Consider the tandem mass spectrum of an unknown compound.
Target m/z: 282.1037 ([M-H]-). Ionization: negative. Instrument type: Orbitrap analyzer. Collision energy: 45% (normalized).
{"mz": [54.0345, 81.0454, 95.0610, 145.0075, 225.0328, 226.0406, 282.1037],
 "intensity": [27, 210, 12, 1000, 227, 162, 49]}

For [M-H]- the neutral molecule weighs 282.1037 + 1.0073 = 283.1110.
Of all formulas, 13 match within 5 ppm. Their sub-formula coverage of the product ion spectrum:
C8H18FN5O3S -1.6 ppm, 76%
C11H17N5O2S +2.4 ppm, 100%
C9H22N3O3PS -3.4 ppm, 76%
C10H19ClFN3O3 +3.8 ppm, 100%
C9H19FN3O4P +4.4 ppm, 86%
Tied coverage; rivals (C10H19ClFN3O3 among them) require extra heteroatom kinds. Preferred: C11H17N5O2S, +2.4 ppm, RDBE 6.
Diagnostic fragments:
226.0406 C7H8N5O2S-, loss of butene (C4H8)
225.0328 C7H7N5O2S-, loss of C4H9
145.0075 C4H5N2O2S-, loss of C7H11N3
81.0454 C4H5N2-, loss of C7H11N3O2S
Best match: Cn1nccc1S(=O)(=O)Nc1cnn(C(C)(C)C)c1 [C11H17N5O2S]
